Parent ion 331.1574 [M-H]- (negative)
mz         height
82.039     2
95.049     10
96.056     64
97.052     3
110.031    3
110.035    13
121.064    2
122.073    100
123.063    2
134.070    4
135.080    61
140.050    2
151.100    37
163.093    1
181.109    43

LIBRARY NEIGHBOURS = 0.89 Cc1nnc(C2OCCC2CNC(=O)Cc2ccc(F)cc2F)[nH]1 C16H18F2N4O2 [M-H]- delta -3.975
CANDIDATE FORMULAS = C13H26F2O7 (+0.1 ppm), C17H21FN4O2 (-0.5 ppm), C17H24N4OS (-7.2 ppm), C9H22F2N6O5 (+8.1 ppm); 40 CHNOPSFCl formulas within 10 ppm
FORMULA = C17H21FN4O2
FRAGMENTS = 181.109 C8H13N4O-, 135.080 C9H11O-, 122.073 C6H8N3-, 110.035 C4H4N3O-, 96.056 C4H6N3-, 95.049 C6H7O-
GROUPS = amide; benzene ring; aryl fluoride
SMILES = c1c(C)ccc(F)c1CC(=O)NCC1CCOC1c1nnc(C)[nH]1
NAME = 2-(2-fluoro-5-methylphenyl)-N-{[(2S,3S)-2-(5-methyl-4H-1,2,4-triazol-3-yl)oxolan-3-yl]methyl}acetamide
INSTRUMENT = Bruker timsTOF Pro 2
COLLISION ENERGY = 60 eV
CCS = 187.9
